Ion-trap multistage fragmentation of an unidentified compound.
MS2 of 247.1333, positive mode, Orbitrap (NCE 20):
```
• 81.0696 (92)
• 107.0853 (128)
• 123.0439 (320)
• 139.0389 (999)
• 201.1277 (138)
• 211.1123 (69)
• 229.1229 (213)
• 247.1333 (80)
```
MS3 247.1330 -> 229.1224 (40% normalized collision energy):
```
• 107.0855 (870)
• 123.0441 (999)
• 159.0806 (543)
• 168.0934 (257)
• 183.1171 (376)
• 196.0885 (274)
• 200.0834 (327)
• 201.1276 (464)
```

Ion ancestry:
C15H19O3+ -(H2O)-> C15H17O2+
Q: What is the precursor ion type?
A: [M+H]+
Q: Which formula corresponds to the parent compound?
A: C15H18O3
Q: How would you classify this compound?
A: Prenol lipids / Sesquiterpenoids
Q: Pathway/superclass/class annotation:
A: Terpenoids / Sesquiterpenoids / Germacrane sesquiterpenoids
Q: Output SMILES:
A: CC1=CCCC2(C)OC2C(=O)c2c(C)coc2C1
Q: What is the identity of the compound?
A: Zederone
